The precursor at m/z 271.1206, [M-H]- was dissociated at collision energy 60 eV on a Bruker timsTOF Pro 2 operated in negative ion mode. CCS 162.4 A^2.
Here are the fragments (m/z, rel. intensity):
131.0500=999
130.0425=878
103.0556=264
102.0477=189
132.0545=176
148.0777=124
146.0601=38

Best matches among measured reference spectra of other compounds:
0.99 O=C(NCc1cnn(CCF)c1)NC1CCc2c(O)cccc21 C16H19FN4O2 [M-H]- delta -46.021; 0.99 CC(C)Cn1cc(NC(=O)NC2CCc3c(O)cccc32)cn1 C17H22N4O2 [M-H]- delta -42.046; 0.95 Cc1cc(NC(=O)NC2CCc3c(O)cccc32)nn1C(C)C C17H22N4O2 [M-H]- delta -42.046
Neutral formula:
C14H16N4O2
Exercise: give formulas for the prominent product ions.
148.0777 C9H10NO-; 146.0601 C9H8NO-; 131.0500 C9H7O-; 103.0556 C8H7-; 102.0477 C8H6-
Functional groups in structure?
phenol, urea, benzene ring, pyrazole
Best-matching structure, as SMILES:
Cn1cc(NC(=O)NC2CCc3c(O)cccc32)cn1
